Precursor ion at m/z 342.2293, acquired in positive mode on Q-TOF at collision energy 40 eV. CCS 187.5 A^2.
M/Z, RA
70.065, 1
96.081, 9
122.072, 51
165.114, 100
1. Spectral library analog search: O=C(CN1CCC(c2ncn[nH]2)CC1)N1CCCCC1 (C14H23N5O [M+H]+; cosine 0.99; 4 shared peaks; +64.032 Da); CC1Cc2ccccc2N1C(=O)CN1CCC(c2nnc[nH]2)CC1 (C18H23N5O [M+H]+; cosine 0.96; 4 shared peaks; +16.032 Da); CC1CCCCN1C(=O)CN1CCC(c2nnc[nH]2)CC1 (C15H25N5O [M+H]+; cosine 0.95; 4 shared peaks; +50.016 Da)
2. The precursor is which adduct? [M+H]+
3. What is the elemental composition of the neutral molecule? C19H27N5O
4. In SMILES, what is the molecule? CC(C)N(Cc1ccccc1)C(=O)CN1CCC(c2nnc[nH]2)CC1
